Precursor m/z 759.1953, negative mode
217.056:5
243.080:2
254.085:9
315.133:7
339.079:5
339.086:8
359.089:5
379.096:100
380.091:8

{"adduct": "[2M-H]-", "formula": "C15H19F3N2O4S", "smiles": "O=C(NCC(F)(F)F)c1ccc(S(=O)(=O)NC2CCC(O)CC2)cc1", "instrument": "Bruker timsTOF Pro 2", "collision_energy": "60 eV", "ccs": "256.6"}
